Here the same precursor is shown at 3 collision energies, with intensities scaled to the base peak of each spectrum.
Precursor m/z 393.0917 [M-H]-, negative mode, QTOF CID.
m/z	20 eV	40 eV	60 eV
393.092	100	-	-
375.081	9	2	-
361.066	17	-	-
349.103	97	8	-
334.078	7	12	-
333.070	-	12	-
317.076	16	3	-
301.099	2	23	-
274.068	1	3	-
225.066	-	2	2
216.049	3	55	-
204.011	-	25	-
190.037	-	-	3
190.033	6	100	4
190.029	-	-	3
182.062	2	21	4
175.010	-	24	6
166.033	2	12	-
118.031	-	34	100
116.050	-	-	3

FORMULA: C21H18N2O4S
SMILES: COc1ccccc1-c1nc(C(=O)N2Cc3ccccc3CC2C(=O)O)cs1
